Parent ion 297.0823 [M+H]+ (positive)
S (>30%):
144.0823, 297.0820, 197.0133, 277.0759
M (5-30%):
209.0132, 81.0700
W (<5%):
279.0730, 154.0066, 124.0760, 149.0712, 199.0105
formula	C12H13FN4O2S
neutral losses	FH (hydrogen fluoride) to 277.0759
smiles	CC1(F)CCN(C(=O)c2nnc(-c3cscn3)o2)CC1
instrument	Bruker timsTOF Pro 2
collision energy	20 eV
ccs	168.2
